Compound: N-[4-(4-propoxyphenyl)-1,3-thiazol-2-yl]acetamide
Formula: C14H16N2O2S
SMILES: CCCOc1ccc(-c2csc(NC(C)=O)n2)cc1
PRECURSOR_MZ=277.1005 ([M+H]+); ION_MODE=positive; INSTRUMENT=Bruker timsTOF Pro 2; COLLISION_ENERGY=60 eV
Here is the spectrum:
Peak m/z  relative abundance  label
77.0386  16  C6H5+
79.0543  14  C6H7+
89.0387  15  C7H5+
105.0571  8
106.0655  12
107.0494  100  C7H7O+
118.0419  12  C8H6O+
120.0446  8
121.0108  12
122.0185  9
122.0605  17
123.0263  18
133.0110  52
133.0526  17
139.0219  11
151.0220  22
163.0335  12  C8H7N2S+
164.0409  23  C8H8N2S+
166.0328  19
193.0438  15  C9H9N2OS+
